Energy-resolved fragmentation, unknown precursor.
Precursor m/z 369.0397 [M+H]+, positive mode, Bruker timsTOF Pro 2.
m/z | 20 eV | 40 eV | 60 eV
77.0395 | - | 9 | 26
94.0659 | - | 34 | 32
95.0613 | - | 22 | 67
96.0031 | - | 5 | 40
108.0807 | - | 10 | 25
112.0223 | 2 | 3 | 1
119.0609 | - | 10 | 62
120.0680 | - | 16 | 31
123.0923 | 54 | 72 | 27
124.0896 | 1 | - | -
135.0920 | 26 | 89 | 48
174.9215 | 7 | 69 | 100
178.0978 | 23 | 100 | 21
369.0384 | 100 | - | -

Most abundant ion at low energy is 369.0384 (C14H18BrN4OS+); at high energy it is 174.9215 (C5H4BrS+).
{"fragments": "178.0978 C9H12N3O+, 174.9215 C5H4BrS+, 135.0920 C8H11N2+, 123.0923 C7H11N2+, 120.0680 C7H8N2+, 119.0609 C7H7N2+, 96.0031 C5H4S+, 95.0613 C5H7N2+", "formula": "C14H17BrN4OS", "smiles": "Cn1ncc(C2CC2)c1CNC(=O)NCc1ccc(Br)s1"}
